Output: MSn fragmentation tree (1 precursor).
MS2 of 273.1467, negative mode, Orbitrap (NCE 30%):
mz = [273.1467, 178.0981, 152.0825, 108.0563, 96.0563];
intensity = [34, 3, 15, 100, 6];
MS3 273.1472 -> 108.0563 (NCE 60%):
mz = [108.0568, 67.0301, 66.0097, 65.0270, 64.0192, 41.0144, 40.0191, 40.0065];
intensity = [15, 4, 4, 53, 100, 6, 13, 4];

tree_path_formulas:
C13H17N6O- -(C8H11N3O)-> C5H6N3-
So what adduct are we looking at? [M-H]-. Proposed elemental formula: C13H18N6O. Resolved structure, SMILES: c1(C2CN(c3cc(C)nc(COC)n3)C2)n[nH]c(C)n1.
